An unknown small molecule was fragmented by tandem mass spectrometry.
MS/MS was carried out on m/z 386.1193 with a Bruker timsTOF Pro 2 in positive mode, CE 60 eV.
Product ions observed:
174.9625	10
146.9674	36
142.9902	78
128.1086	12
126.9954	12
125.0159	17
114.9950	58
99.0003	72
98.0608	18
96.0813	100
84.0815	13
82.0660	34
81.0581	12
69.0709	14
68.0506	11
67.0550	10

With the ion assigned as [M+H]+, the free molecule has mass 386.1193 - 1.0073 = 385.1120.
Note: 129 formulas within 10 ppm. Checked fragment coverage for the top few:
C10H24N7O3PS2 +0.1 ppm, 100%
C13H21F2N3O6S +0.3 ppm, 100%
C18H24ClNO4S +1.5 ppm, 100%
C16H23N3O4S2 -2.5 ppm, 100%
Fragment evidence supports C18H24ClNO4S and C16H23N3O4S2 equally; accepted formula C18H24ClNO4S at +1.5 ppm with RDBE 7.
The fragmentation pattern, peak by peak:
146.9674 C5H4ClOS+, loss of C13H21NO3
125.0159 C7H6Cl+, loss of C11H19NO4S; chlorobenzyl
99.0003 C5H4Cl+, loss of C13H21NO4S
98.0608 C5H8NO+, loss of C13H17ClO3S
96.0813 C6H10N+, loss of C12H15ClO4S
82.0660 C5H8N+, loss of C13H17ClO4S
69.0709 C5H9+, loss of C13H16ClNO4S
Annotation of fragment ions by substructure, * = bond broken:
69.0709 *CCC1CC1
Structure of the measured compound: 8-[5-chloro-2-(2-cyclopropylethoxy)benzenesulfonyl]-5-oxa-8-azaspiro[2.6]nonane, C18H24ClNO4S, O=S(=O)(c1cc(Cl)ccc1OCCC1CC1)N1CCOCC2(CC2)C1.
